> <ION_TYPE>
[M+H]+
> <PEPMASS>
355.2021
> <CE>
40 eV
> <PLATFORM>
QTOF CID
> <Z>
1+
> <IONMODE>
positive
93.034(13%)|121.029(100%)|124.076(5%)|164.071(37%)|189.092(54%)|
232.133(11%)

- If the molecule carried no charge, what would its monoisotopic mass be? 354.1943
- Formula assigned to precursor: C21H27N2O3+
- What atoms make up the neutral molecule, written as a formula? C21H26N2O3
- Anyone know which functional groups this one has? amide, benzene ring, morpholine
- Give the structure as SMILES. Cn1cccc1C1COCCN1C(=O)c1cccc(OC2CCCC2)c1
